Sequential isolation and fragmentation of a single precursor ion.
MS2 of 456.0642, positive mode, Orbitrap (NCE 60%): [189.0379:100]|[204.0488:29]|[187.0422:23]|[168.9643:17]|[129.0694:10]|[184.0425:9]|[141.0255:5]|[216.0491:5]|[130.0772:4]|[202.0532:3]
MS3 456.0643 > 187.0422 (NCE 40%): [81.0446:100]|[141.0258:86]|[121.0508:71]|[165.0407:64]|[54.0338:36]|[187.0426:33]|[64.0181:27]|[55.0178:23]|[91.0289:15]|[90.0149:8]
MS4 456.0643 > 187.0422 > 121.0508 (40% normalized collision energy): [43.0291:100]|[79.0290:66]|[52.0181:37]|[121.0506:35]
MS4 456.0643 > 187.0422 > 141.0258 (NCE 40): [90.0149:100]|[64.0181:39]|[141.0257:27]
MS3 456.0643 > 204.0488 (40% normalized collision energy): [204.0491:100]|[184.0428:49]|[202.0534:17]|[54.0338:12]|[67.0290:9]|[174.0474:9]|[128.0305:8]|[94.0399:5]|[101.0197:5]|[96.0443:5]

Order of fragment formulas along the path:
C18H18BrF3N5O+ -(C12H13BrO)-> C6H5F3N5+
Q: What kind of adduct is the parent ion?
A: [M+H]+
Q: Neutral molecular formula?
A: C18H17BrF3N5O
Q: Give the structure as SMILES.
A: FC(F)(F)c1nnc2ccc(NCC3(c4cccc(Br)c4)CCOCC3)nn12
